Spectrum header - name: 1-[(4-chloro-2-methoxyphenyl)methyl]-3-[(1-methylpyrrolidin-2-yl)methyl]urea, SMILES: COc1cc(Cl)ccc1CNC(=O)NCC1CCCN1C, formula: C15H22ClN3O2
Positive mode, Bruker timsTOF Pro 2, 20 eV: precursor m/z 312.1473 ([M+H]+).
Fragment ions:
Abundant, above 30% of base peak at m/z 115.1236 [C6H15N2+],141.1032 [C7H13N2O+],312.1477 [C15H23ClN3O2+].
Less abundant, 5-30% at m/z 98.0970 [C6H12N+].
Low abundance, below 5% at m/z 155.0268 [C8H8ClO+].
Collision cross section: 173.0
